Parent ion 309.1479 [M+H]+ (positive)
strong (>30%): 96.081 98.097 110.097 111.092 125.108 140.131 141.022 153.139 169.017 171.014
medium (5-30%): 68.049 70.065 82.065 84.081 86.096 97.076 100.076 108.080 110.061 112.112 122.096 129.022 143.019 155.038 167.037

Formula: C15H21ClN4O
Fragments: 169.017 C7H6ClN2O+; 153.139 C9H17N2+; 141.022 C6H6ClN2+; 111.092 C6H11N2+; 110.097 C7H12N+
Rdbe: 7
Smiles: c1(NC(=O)CN2CCCN(C3CC3)CC2)ccc(Cl)cn1
Instrument: Bruker timsTOF Pro 2
Collision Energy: 40 eV
Ccs: 173.3
